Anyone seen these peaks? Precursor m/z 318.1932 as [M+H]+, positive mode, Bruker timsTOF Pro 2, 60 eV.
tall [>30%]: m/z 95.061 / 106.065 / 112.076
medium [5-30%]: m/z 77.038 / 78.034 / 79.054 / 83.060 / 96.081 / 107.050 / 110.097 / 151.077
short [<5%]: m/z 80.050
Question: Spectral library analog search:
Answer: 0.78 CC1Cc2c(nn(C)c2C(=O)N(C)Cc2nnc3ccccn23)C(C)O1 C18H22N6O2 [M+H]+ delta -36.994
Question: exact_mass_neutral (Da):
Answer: 317.1852
Question: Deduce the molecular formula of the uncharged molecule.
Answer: C16H23N5O2
Question: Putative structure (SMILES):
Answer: Cn1ccnc1CN1CCCC(O)(Cc2nc(C3CC3)no2)C1
Question: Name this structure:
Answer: 3-[(3-cyclopropyl-1,2,4-oxadiazol-5-yl)methyl]-1-[(1-methyl-1H-imidazol-2-yl)methyl]piperidin-3-ol
